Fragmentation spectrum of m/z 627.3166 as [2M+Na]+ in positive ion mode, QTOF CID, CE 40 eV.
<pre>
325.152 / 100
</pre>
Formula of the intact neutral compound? C17H22N2O3. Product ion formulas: 325.152 C17H22N2NaO3+.
